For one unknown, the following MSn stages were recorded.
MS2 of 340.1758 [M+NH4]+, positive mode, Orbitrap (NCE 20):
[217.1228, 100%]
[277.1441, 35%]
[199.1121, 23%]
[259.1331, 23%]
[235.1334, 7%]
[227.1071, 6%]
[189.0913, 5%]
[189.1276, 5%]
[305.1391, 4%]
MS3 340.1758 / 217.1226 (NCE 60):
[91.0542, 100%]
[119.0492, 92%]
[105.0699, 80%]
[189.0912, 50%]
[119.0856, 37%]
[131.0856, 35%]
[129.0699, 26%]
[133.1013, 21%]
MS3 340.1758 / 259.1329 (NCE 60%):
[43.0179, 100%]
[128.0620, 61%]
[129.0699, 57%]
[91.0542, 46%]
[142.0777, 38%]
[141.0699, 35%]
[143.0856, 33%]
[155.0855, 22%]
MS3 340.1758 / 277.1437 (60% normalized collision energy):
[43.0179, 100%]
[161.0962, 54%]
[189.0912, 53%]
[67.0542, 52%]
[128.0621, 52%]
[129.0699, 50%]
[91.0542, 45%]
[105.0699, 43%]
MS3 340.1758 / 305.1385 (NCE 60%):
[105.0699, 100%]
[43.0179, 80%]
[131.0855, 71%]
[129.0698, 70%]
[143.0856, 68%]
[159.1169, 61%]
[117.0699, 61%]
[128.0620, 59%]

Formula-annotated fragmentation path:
C17H26NO6+, minus C3H9NO4 gives C14H17O2+
C17H26NO6+, minus CH7NO3 gives C16H19O3+
C17H26NO6+, minus CH5NO2 gives C16H21O4+
C17H26NO6+, minus H5NO gives C17H21O5+
Question: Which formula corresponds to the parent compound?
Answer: C17H22O6
Question: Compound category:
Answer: Prenol lipids / Terpene lactones
Question: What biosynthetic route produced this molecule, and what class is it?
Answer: Terpenoids > Sesquiterpenoids
Question: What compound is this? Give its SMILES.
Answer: C1(=C)C(O)CC2C(=C)CCC3C(OC(=O)C3(O)COC(C)=O)C12
Question: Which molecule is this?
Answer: Solstitialin A 13-acetate
Question: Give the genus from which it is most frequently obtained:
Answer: Centaurea
